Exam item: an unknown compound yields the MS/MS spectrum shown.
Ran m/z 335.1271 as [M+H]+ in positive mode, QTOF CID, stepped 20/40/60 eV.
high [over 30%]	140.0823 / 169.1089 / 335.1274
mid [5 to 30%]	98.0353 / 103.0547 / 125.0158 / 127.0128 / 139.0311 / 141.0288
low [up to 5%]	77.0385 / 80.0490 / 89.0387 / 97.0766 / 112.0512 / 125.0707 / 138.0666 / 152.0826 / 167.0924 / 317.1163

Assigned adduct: [M+H]+. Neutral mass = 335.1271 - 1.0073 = 334.1198 Da.
formula_candidates=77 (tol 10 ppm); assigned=C16H19ClN4O2; error=+0.5 ppm; rdbe=9
Annotated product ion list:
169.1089 C7H13N4O+, loss of C9H7ClO
140.0823 C6H10N3O+, loss of C10H10ClNO
139.0311 C8H8Cl+, loss of C8H12N4O2
125.0158 C7H6Cl+, loss of C9H14N4O2; chlorobenzyl
103.0547 C8H7+, loss of C8H13ClN4O2
98.0353 C3H4N3O+, loss of C13H16ClNO
Substructures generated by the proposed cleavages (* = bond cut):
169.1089 *N1CCCC(c2nc(=O)[nH][nH]2)C1
139.0311 *CCc1ccc(Cl)cc1
125.0158 *Cc1ccc(Cl)cc1
103.0547 *CCc1ccc(*)cc1
Hence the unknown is O=C(CCc1ccc(Cl)cc1)N1CCCC(c2nc(=O)[nH][nH]2)C1, corresponding to C16H19ClN4O2.
This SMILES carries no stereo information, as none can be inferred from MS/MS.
